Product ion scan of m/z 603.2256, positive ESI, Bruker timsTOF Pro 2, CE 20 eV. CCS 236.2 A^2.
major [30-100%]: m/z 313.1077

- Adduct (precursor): [2M+Na]+
- Which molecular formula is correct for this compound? C14H15FN4O2
